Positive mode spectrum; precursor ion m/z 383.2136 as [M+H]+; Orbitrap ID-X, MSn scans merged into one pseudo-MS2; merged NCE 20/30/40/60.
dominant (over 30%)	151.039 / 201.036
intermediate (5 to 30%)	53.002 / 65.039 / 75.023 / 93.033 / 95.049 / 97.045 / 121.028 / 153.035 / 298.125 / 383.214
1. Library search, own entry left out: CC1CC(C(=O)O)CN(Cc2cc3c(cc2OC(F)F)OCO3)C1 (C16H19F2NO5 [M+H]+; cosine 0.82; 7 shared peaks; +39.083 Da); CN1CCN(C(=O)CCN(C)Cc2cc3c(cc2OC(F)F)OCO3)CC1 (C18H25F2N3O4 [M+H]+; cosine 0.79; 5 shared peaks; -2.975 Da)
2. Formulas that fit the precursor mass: C25H31ClO (-0.1 ppm), C20H28F2N2O3 (-1.2 ppm), C21H32FO3P (-2.6 ppm), C22H32ClFO2 (-3.0 ppm); 28 CHNOPSFCl formulas within 5 ppm
3. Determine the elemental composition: C20H28F2N2O3
4. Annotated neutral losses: C5H11N (piperidine) to 298.125
5. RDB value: 7
6. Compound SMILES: FC(F)Oc1cc2c(cc1CNC1CCC(N3CCCCC3)CC1)OCO2
